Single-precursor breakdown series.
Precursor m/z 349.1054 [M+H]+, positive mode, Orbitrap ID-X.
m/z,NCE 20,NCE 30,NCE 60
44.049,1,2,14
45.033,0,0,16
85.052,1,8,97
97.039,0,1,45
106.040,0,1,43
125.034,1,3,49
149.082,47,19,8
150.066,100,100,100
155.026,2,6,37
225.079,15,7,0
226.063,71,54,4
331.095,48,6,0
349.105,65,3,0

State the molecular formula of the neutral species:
C16H17ClN4O3
Deduced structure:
Cc1cc(OCC(=O)NCCNC(=O)c2cnccn2)ccc1Cl
